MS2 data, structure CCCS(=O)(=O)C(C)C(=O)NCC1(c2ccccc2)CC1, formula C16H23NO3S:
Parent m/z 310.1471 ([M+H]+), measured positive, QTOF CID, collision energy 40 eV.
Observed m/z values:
[(91.054 999)(C7H7+) (115.054 86)(C9H7+) (116.062 182)(C9H8+) (129.070 205)(C10H9+) (131.086 849)(C10H11+) (132.084 198) (148.113 350)(C10H14N+) (163.043 78)(C6H11O3S+)]
Collision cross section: 171.1
